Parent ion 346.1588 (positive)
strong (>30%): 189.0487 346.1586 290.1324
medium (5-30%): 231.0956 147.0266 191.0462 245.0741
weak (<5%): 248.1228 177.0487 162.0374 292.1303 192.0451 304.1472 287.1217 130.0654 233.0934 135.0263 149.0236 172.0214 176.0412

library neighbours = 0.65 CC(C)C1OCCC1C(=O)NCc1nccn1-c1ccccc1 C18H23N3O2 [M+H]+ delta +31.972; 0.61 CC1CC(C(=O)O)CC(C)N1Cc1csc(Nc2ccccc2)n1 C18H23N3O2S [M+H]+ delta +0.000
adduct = [M+H]+
neutral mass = 345.1511
formula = C18H23N3O2S
fragments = 290.1324 C15H20N3OS+, 248.1228 C13H18N3S+, 245.0741 C13H13N2OS+, 231.0956 C13H15N2S+, 189.0487 C10H9N2S+, 177.0487 C9H9N2S+, 162.0374 C9H8NS+
smiles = CCC(=O)Nc1nc(-c2ccc(CCC(C)NC(C)=O)cc2)cs1
instrument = Bruker timsTOF Pro 2
collision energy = 20/40/60 eV combined
ccs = 179.9
